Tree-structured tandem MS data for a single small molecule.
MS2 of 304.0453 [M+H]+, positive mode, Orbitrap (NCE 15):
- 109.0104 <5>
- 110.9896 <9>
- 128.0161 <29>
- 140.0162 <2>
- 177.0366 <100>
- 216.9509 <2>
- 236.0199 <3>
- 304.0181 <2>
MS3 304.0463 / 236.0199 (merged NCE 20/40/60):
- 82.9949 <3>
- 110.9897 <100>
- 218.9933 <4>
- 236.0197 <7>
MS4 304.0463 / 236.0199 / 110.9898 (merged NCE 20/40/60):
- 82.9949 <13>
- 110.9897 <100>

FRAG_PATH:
C15H14NO2S2+, minus C4H4O gives C11H10NOS2+, minus C6H7NS gives C5H3OS+
Elemental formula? C15H13NO2S2. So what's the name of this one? N-[2-(furan-2-yl)-2-(thiophen-3-yl)ethyl]thiophene-2-carboxamide. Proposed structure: O=C(NCC(c1ccsc1)c1ccco1)c1cccs1.
